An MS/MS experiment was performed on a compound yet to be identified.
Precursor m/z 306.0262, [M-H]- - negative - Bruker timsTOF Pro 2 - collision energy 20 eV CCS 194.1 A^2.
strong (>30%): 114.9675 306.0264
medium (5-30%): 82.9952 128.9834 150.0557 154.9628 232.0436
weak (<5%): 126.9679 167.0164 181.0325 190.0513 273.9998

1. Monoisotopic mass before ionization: 307.0337
2. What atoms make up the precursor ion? C14H12NO3S2-
3. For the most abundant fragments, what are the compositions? 154.9628 C6H3OS2-, 150.0557 C8H8NO2-, 114.9675 C4H3S2-
4. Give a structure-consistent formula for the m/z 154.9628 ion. C6H3OS2-
5. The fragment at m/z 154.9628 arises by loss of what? C8H9NO2
6. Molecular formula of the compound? C14H13NO3S2
7. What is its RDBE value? 9
8. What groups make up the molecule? ester, amide, methoxy, thioether, benzene ring, thiophene
9. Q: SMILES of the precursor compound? COC(=O)c1ccc(NC(=O)CSc2cccs2)cc1
